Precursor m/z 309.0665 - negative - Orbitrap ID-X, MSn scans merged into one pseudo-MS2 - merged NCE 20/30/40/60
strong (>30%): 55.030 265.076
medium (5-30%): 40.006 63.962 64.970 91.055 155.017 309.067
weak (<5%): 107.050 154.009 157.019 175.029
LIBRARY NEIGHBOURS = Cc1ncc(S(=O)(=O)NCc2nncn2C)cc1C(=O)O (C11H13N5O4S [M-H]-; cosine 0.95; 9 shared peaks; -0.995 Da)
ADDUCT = [M-H]-
FORMULA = C12H14N4O4S
NEUTRAL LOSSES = CO2 (carbon dioxide) to 265.076
SMILES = c1nnc(CNS(=O)(=O)c2ccc(C(=O)O)c(C)c2)n1C
